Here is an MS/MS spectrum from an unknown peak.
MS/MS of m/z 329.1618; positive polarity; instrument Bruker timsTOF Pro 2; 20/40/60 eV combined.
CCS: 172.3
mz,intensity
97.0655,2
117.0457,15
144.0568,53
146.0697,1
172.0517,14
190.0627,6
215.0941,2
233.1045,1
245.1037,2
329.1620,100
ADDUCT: [M+H]+
FORMULA: C17H20N4O3
SMILES: O=C(c1ccnc(-c2ncc[nH]2)c1)N1CCOC(C2CCCO2)C1
